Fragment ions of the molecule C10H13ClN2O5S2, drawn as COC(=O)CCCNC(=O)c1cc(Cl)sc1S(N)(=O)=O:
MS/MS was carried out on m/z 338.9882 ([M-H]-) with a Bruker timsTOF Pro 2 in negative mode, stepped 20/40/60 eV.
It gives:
<peaks>
mass:77.9660 | y:45
mass:80.9810 | y:55
mass:159.9535 | y:94
mass:192.0119 | y:4
mass:195.9303 | y:62
mass:221.9095 | y:20
mass:338.9885 | y:100
</peaks>
